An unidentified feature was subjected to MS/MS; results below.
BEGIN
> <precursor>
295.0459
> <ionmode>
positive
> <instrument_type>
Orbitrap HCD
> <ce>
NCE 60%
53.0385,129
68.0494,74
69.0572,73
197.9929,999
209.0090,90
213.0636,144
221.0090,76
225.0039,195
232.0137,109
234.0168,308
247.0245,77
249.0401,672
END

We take [M+H]+, so the intact neutral weighs 295.0459 - 1.0073 = 294.0386 Da.
Searched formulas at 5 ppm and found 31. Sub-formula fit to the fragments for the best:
C6H16ClFN4O2S2 -0.3 ppm, 93%
C11H10ClF3N2O2 +1.1 ppm, 100%
C10H10F3N2O3P +1.7 ppm, 100%
C9H7ClN8O2 +2.0 ppm, 100%
C9H6F4N4O3 +3.5 ppm, 69%
C9H7ClN8O2 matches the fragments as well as C11H10ClF3N2O2; still, the formula is C11H10ClF3N2O2 (+1.1 ppm, RDBE 6).
Subformula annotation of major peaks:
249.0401 C10H9ClF3N2+, loss of formic acid (or H2O + CO) (CH2O2)
234.0168 C9H6ClF3N2+, loss of C2H5O2
225.0039 C7H5ClF3N2O+, loss of C4H6O
213.0636 C10H8F3N2+, loss of CH3ClO2
53.0385 C4H5+, loss of C7H6ClF3N2O2
Cleavage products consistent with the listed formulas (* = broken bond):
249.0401 *C1CCCN1c1ncc(C(F)(F)F)cc1Cl
234.0168 *CCCN(*)c1ncc(C(F)(F)F)cc1Cl
213.0636 *c1cc(C(F)(F)F)cnc1N1CCCC1*
Verdict: O=C(O)C1CCCN1c1ncc(C(F)(F)F)cc1Cl (formula C11H10ClF3N2O2).
